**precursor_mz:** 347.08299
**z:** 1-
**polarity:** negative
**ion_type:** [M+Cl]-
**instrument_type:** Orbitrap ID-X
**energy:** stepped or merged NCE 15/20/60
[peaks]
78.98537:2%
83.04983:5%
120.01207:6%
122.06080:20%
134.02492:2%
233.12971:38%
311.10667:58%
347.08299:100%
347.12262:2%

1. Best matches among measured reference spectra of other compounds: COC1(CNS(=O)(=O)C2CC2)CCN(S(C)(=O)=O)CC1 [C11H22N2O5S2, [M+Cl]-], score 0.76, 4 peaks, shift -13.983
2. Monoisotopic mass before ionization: 312.1144
3. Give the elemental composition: C14H20N2O4S
4. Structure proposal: COc1ccccc1NC(=O)C1CCCN(S(C)(=O)=O)C1
